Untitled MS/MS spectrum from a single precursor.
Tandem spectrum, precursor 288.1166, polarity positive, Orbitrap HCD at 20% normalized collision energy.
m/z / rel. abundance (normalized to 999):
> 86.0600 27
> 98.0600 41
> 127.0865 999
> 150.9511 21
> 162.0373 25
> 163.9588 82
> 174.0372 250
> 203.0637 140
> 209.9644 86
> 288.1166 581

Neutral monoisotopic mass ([M+H]+): 288.1166 - 1.0073 = 287.1093 Da
Accurate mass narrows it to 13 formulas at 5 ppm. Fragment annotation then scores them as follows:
C9H16F3N3O4 +0.1 ppm, 89%
C15H17N3OS +0.3 ppm, 89%
C12H18FN3O2S -3.7 ppm, 65%
C12H15F2N3O3 +4.1 ppm, 64%
The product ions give C15H17N3OS and C9H16F3N3O4 the same support; formula: C15H17N3OS (+0.3 ppm, RDBE 9).
Taking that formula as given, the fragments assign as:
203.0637 C11H11N2S+, loss of C4H7NO
174.0372 C10H8NS+, loss of C5H10N2O
127.0865 C6H11N2O+, loss of C9H7NS
98.0600 C5H8NO+, loss of C10H10N2S
Hence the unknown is CNC(=O)C1CN(Cc2nc(-c3ccccc3)cs2)C1, corresponding to C15H17N3OS.
